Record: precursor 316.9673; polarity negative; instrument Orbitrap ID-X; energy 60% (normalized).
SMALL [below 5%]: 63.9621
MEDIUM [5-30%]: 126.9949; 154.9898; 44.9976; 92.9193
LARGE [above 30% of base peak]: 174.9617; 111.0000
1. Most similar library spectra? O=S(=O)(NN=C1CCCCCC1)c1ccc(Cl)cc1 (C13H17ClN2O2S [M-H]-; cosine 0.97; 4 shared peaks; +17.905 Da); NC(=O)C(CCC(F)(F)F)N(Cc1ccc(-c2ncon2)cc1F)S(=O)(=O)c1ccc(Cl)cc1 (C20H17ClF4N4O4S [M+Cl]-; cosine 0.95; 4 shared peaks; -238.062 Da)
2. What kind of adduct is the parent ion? [M-H]-
3. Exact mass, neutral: 317.9745
4. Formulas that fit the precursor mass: C10H8Cl2N4O2S (+0.2 ppm), C14H7O5PS (-1.9 ppm), C7H9Cl2FN4O3S (-3.4 ppm); 40 CHNOPSFCl formulas within 5 ppm
5. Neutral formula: C10H8Cl2N4O2S
6. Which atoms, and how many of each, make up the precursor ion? C10H7Cl2N4O2S-
7. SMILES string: O=S(=O)(NNc1ccc(Cl)nn1)c1ccc(Cl)cc1
